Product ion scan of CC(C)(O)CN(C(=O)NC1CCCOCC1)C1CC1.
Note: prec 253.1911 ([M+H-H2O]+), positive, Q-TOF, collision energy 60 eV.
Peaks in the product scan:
|| Peak m/z || RA || ion ||
|| 68.0499 || 7 || C4H6N+ ||
|| 69.0581 || 9 || C4H7N+ ||
|| 70.0655 || 22 || C4H8N+ ||
|| 77.0391 || 7 ||  ||
|| 79.0549 || 100 || C6H7+ ||
|| 80.0476 || 14 || C5H6N+ ||
|| 81.0710 || 27 || C6H9+ ||
|| 82.0654 || 96 || C5H8N+ ||
|| 84.0802 || 6 || C5H10N+ ||
|| 93.0716 || 8 || C7H9+ ||
|| 94.0644 || 10 || C6H8N+ ||
|| 97.0873 || 8 || C6H11N+ ||
|| 98.0599 || 9 || C5H8NO+ ||
|| 112.1128 || 12 || C7H14N+ ||
Collision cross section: 157.9
